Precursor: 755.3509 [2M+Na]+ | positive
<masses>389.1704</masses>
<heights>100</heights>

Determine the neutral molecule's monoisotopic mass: 366.1804. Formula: C19H22N6O2. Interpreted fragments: 389.1704 C19H22N6NaO2+. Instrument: Bruker timsTOF Pro 2. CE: 60 eV. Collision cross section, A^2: 265.9.
